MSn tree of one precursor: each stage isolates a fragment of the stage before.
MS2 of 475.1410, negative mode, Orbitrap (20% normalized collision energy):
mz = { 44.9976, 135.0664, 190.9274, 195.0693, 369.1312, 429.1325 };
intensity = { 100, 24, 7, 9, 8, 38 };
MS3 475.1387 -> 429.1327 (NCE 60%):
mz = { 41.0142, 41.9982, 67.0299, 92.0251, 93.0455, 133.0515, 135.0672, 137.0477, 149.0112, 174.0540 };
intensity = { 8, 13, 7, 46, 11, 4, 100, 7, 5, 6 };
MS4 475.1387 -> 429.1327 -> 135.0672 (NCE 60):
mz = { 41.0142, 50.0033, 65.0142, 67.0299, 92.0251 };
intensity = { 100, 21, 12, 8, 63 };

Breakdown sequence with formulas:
C20H23N6O6S- -(CH2O2)-> C19H21N6O4S- -(C13H14N2O4S)-> C6H7N4-
1. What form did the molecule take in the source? [M+HCOO]-
2. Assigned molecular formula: C19H22N6O4S
3. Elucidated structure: c1c(NC(=O)Cn2nc3nc(N4CCSCC4)ccn3c2=O)ccc(OC)c1OC
4. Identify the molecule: N-(3,4-DIMETHOXYPHENYL)-2-[3-OXO-7-(THIOMORPHOLIN-4-YL)-2H,3H-[1,2,4]TRIAZOLO[4,3-A]PYRIMIDIN-2-YL]ACETAMIDE
